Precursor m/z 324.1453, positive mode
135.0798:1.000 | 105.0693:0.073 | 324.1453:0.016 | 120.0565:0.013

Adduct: [M+H]+
Neutral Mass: 323.1382
Candidate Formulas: C17H17N5O2 (-0.6 ppm), C14H26FNO2S2 (-2.7 ppm), C14H23F2NO3S (+4.2 ppm); 17 CHNOPSFCl formulas within 5 ppm
Formula: C17H17N5O2
Fragments: 135.0798 C9H11O+; 105.0693 C8H9+
Smiles: COc1ccccc1CCNC(=O)c1ccc(-n2cccn2)nn1
Instrument: Orbitrap ID-X
Collision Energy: NCE 30%
